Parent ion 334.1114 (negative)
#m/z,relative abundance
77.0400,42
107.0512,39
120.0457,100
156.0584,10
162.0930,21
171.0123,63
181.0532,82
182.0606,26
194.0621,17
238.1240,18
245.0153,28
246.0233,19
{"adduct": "[M-H]-", "candidate_formulas": "C18H14FN5O (+1.3 ppm), C17H21NO4S (-1.4 ppm), C9H23ClFN5O3S (-2.2 ppm); 58 CHNOPSFCl formulas within 10 ppm", "formula": "C17H21NO4S", "smiles": "COc1ccccc1S(=O)(=O)N(CC(C)C)c1cccc(O)c1", "instrument": "Bruker timsTOF Pro 2", "collision_energy": "40 eV", "ccs": "176.6"}
